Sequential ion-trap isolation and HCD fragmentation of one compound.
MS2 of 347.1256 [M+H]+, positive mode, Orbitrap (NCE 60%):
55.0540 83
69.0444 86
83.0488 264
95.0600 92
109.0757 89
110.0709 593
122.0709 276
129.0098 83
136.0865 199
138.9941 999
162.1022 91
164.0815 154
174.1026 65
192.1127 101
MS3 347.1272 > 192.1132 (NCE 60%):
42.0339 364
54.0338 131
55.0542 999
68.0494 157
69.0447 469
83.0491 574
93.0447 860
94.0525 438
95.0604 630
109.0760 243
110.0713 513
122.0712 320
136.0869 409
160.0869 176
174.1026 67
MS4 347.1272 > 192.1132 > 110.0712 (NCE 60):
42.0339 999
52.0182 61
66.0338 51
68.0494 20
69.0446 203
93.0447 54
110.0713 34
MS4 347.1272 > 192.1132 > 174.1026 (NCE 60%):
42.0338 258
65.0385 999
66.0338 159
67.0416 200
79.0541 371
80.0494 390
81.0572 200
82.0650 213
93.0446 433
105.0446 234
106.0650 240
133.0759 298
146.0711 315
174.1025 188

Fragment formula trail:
C17H20ClN4O2+ -(C7H6ClNO)-> C10H14N3O+ -(C5H6O)-> C5H8N3+
C17H20ClN4O2+ -(C7H6ClNO)-> C10H14N3O+ -(H2O)-> C10H12N3+
Q: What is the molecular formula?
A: C17H19ClN4O2
Q: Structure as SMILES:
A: Cc1nccc(NC2COCCC2NC(=O)c2ccc(Cl)cc2)n1
Q: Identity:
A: 4-chloro-N-[(3S,4S)-3-[(2-methylpyrimidin-4-yl)amino]oxan-4-yl]benzamide
